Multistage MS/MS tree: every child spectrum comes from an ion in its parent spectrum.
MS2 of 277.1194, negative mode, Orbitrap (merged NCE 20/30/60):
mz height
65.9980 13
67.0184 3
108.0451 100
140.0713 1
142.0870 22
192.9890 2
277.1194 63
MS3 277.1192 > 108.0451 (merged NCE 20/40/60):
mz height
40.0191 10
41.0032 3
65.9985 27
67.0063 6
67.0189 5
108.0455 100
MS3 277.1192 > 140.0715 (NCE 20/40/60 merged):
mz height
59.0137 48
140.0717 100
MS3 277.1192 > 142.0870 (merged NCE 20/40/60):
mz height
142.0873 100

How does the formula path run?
C14H17N2O4- -(C8H11NO3)-> C6H6NO-
C14H17N2O4- -(C7H7NO2)-> C7H10NO2-
C14H17N2O4- -(C7H5NO2)-> C7H12NO2-
ADDUCT	[M-H]-
FORMULA	C14H18N2O4
SMILES	O=C(O)CC1CCN(C(=O)c2cc(C3CC3)on2)CC1
